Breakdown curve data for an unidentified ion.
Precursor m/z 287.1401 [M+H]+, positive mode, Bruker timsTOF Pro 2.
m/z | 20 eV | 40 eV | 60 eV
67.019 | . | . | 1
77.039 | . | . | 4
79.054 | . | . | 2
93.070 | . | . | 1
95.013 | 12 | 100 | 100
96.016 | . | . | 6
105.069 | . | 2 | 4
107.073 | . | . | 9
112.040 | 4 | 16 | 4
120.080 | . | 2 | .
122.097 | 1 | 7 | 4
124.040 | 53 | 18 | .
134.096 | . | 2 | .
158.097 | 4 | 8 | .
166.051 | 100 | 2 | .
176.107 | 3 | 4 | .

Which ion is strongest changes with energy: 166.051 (C8H8NO3+) at the low end, 95.013 (C5H3O2+) at the high end.
{"formula": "C16H18N2O3", "smiles": "Cc1ccc(NC(=O)CCNC(=O)c2ccco2)cc1C"}
